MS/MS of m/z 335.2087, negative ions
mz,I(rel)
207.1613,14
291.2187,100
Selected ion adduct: [M-H]-. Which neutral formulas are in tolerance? C17H28N4O3 (-0.5 ppm), C17H31ClF2N2 (+4.7 ppm), C13H32N6S2 (+8.9 ppm); 18 CHNOPSFCl formulas within 10 ppm. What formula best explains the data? C17H28N4O3. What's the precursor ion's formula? C17H27N4O3-. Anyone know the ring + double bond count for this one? 6. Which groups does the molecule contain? carboxylic acid; amide; piperidine. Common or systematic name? 3-methyl-2-(4-{[5-(propan-2-yl)-1H-1,2,4-triazol-3-yl]methyl}piperidine-1-carbonyl)butanoic acid. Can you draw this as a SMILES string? CC(C)c1nc(CC2CCN(C(=O)C(C(=O)O)C(C)C)CC2)n[nH]1. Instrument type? Bruker timsTOF Pro 2. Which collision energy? 20 eV. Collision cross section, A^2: 275.6.
